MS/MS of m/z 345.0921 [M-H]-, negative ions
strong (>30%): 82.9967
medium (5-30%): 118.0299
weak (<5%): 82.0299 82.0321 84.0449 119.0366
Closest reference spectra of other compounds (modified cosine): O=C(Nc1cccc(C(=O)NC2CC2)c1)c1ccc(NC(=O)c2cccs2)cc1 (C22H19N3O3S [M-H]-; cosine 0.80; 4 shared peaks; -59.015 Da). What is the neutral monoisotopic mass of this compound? 346.0987. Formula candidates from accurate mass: C17H18N2O4S (+1.9 ppm), C18H14N6S (-2.0 ppm), C22H15FO3 (-3.3 ppm); 92 CHNOPSFCl formulas within 10 ppm. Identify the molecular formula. C17H18N2O4S. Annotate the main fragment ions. 118.0299 C7H4NO-; 82.9967 C4H3S-. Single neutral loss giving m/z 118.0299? C10H13NO3S. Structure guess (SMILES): COC(=O)CCCNC(=O)c1cccc(NC(=O)c2cccs2)c1. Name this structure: methyl 4-{[3-(thiophene-2-amido)phenyl]formamido}butanoate. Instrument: Bruker timsTOF Pro 2. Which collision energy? 60 eV. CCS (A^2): 185.2.
